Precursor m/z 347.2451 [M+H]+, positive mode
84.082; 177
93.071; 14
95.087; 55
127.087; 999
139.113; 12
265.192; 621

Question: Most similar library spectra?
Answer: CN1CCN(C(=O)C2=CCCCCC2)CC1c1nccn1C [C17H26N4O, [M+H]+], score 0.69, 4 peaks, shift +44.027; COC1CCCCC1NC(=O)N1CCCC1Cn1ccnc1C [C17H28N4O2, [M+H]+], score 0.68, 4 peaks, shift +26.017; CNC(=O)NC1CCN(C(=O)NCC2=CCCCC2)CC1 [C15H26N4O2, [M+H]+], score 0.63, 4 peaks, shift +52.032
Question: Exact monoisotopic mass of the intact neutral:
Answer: 346.2369
Question: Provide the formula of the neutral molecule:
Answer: C19H30N4O2
Question: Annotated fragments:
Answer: 265.192 C15H25N2O2+, 127.087 C6H11N2O+, 84.082 C5H10N+
Question: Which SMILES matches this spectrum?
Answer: Cc1nccn1CC1CCCN1C(=O)NC1CCCC12CCOCC2
Question: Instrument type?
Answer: Bruker timsTOF Pro 2
Question: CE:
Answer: 40 eV
Question: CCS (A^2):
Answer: 188.1
